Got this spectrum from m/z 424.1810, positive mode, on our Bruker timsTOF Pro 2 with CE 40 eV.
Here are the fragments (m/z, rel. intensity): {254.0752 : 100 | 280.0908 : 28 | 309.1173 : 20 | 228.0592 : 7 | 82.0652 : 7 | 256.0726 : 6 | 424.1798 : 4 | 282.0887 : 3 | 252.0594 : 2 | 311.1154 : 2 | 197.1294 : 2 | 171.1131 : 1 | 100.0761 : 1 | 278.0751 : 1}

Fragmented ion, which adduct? [M+H]+. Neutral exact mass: 423.1729. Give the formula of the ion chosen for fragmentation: C22H26N5O2S+. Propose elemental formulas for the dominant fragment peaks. 309.1173 C17H17N4S+; 280.0908 C16H14N3S+; 254.0752 C14H12N3S+; 228.0592 C12H10N3S+; 82.0652 C5H8N+. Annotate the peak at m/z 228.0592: C12H10N3S+. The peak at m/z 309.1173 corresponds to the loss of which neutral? C5H9NO2. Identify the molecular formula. C22H25N5O2S. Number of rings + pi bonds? 13. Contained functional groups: amide, tertiary amine, aniline nitrogen, benzene ring, piperazine, morpholine, thiophene. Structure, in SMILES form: O=C(CN1CCN(c2ncnc3sc(-c4ccccc4)cc23)CC1)N1CCOCC1.
